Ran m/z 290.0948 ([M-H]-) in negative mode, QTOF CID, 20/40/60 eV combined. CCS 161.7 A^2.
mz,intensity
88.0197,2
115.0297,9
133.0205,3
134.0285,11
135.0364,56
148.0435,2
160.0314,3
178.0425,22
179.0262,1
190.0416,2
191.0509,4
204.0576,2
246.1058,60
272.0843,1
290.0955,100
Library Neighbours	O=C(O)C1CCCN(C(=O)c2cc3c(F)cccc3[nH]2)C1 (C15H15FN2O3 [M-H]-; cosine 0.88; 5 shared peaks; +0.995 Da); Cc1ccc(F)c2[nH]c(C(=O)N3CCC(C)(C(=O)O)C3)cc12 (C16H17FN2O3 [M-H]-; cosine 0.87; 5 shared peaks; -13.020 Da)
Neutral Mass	291.1019
Formula	C14H14FN3O3
Fragments	246.1058 C13H13FN3O-; 178.0425 C8H5FN3O-; 160.0314 C8H3FN3-; 135.0364 C7H4FN2-; 134.0285 C7H3FN2-; 133.0205 C7H2FN2-; 115.0297 C7H3N2-
Smiles	O=C(O)C1CCCN(C(=O)c2cc(F)cc3[nH]cnc23)C1
